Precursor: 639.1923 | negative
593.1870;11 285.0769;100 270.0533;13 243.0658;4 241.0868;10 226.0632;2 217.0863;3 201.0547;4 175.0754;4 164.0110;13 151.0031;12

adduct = [M+HCOO]-
candidate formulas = C22H35N4O13P (+0.5 ppm), C28H34O14 (-1.3 ppm), C30H37ClFO7P (-1.4 ppm), C16H37F3N6O10S2 (-4.0 ppm); 390 CHNOPSFCl formulas within 5 ppm
formula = C28H34O14
neutral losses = CH2O2 (formic acid from the adduct) to 593.1870
np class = Shikimates and Phenylpropanoids; Flavonoids; Flavanones
smiles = C1(CO)OC(Oc2cc(O)c3c(c2)OC(c2ccc(OC)cc2)CC3=O)C(OC2OC(C)C(O)C(O)C2O)C(O)C1O
name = Poncirin
reported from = Citrus maxima, Citrus trifoliata, among others
instrument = Orbitrap ID-X
collision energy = NCE 15/20/60 merged
